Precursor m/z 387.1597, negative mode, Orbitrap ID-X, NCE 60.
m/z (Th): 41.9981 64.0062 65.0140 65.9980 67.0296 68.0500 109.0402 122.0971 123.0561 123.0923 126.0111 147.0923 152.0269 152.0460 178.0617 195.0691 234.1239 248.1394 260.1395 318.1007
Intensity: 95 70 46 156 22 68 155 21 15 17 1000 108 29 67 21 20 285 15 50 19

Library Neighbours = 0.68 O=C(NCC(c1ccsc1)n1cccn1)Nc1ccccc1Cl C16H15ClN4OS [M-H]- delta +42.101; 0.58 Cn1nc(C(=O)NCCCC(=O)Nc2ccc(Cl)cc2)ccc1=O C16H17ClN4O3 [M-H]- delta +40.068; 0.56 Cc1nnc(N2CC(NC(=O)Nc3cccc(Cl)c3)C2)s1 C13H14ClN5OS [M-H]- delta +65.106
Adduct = [M-H]-
Candidate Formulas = C11H27ClFN8O2P (+0.7 ppm), C20H25ClN4O2 (+1.0 ppm), C10H28N8O4S2 (-1.3 ppm), C10H22F6N6O3 (+3.1 ppm); 57 CHNOPSFCl formulas within 5 ppm
Formula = C20H25ClN4O2
Fragments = 234.1239 C12H16N3O2-, 152.0460 C6H6N3O2-, 147.0923 C9H11N2-, 126.0111 C6H5ClN-, 109.0402 C5H5N2O-, 68.0500 C4H6N-, 64.0062 C3N2-, 41.9981 CNO-
Smiles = O=c1cc(N2CCN(c3cccc(Cl)c3)CC2)[nH]c(=O)n1C1CCCCC1
